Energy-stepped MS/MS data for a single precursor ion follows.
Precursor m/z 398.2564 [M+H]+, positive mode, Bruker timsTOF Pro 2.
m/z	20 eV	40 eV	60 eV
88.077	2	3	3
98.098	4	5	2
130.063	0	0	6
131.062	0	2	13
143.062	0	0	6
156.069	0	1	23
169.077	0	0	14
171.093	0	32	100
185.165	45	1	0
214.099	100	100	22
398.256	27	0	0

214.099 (C12H12N3O+) is most intense at low collision energy but is overtaken by 171.093 (C11H11N2+) at high collision energy.
{"formula": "C22H31N5O2", "smiles": "CC1(N2CCOCC2)CCN(C(=O)NCc2nc3ccccc3n2C2CC2)CC1"}
